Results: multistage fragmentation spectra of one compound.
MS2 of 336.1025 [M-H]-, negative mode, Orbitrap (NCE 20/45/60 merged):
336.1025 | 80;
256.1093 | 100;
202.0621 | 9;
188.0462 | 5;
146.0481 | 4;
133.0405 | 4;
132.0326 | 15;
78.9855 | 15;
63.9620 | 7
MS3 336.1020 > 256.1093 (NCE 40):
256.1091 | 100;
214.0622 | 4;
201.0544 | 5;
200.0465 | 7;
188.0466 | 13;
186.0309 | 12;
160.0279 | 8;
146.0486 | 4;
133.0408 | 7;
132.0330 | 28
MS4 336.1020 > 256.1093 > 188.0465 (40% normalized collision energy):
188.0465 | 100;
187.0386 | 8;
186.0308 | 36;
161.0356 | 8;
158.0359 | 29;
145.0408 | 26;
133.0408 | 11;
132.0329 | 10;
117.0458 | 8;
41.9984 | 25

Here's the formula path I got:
C15H18N3O4S- -(CH4O2S)-> C14H14N3O2- -(C5H8)-> C9H6N3O2-
formula	C15H19N3O4S
smiles	CS(=O)(=O)C1CCCN(C(=O)c2ccc3[nH]c(=O)[nH]c3c2)CC1
